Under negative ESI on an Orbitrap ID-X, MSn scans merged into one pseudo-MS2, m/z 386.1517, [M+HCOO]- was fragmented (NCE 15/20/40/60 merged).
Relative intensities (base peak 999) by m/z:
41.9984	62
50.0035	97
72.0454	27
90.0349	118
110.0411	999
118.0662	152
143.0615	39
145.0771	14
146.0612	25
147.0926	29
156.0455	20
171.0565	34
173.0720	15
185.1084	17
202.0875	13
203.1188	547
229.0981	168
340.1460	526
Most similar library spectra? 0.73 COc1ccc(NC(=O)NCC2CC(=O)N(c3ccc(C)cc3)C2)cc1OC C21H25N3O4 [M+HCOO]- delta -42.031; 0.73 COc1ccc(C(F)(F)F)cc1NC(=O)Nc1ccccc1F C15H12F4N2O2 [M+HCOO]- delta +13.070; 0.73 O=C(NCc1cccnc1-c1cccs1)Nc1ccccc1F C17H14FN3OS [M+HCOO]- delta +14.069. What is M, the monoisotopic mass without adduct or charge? 341.1540. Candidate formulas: C16H24ClF4N (+0.5 ppm), C19H20FN3O2 (-1.3 ppm), C22H19N3O (+2.0 ppm), C14H29ClNO4P (+3.6 ppm); 24 CHNOPSFCl formulas within 5 ppm. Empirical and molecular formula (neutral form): C19H20FN3O2. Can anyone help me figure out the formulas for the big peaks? 340.1460 C19H19FN3O2-, 229.0981 C13H13N2O2-, 203.1188 C12H15N2O-, 118.0662 C8H8N-, 110.0411 C6H5FN-, 90.0349 C6H4N-, 50.0035 C3N-, 41.9984 CNO-. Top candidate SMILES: CCC(=O)N1CCc2ccc(NC(=O)Nc3ccccc3F)cc2C1.
